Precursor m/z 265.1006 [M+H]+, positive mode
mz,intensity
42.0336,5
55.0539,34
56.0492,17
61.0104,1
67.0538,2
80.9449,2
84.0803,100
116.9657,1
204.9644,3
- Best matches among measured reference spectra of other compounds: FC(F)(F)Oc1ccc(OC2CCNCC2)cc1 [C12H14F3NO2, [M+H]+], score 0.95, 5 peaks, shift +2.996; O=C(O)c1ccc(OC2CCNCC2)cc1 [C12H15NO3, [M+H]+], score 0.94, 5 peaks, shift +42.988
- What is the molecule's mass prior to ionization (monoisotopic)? 264.0932
- Which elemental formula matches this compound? C13H16N2O2S
- Fragment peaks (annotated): 84.0803 C5H10N+, 56.0492 C3H6N+, 55.0539 C4H7+, 42.0336 C2H4N+
- Which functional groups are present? methoxy; secondary amine; benzene ring; piperidine; thiazole
- Proposed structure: O(C)c1ccc2nc(OC3CCNCC3)sc2c1
- Which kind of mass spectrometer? Orbitrap ID-X, MSn scans merged into one pseudo-MS2
- Which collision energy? stepped or merged NCE 15/20/40/60
